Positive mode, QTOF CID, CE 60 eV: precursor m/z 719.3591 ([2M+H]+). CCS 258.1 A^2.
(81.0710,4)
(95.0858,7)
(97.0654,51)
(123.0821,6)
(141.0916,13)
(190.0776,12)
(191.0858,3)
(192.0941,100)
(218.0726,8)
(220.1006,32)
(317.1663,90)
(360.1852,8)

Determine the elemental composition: C18H22FN5O2
Notes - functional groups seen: amide; benzene ring; aryl fluoride
Please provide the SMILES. O=C(CCC1CCCOC1)Nc1cc(-n2nnnc2C2CC2)ccc1F
